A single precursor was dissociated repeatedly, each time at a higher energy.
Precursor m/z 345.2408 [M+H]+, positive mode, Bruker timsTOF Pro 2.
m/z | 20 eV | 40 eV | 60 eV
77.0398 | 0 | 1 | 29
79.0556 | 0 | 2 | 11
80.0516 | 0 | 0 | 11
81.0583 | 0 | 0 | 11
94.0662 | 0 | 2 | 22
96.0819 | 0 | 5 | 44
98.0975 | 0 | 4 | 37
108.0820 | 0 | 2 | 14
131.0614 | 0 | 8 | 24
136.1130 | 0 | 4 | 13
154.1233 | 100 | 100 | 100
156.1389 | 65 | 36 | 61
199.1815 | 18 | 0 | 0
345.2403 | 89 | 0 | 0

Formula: C18H28N6O
Name: 1-[4-({methyl[(1-phenyl-1H-1,2,3,4-tetrazol-5-yl)methyl]amino}methyl)piperidin-1-yl]propan-2-ol
Smiles: CC(O)CN1CCC(CN(C)Cc2nnnn2-c2ccccc2)CC1
